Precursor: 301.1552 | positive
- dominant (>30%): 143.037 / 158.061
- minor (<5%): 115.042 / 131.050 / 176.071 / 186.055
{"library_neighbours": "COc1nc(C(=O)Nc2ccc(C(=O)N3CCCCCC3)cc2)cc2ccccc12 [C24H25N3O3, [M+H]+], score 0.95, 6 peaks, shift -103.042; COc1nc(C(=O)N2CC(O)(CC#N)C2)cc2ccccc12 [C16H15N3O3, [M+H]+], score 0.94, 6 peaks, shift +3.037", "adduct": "[M+H]+", "neutral_mass": "300.1474", "formula": "C17H20N2O3", "groups": "amide; methoxy; benzene ring; pyridine; morpholine", "smiles": "COc1nc(C(=O)N2CCOC(C)(C)C2)cc2ccccc12", "instrument": "Bruker timsTOF Pro 2", "collision_energy": "40 eV", "ccs": "170.8"}
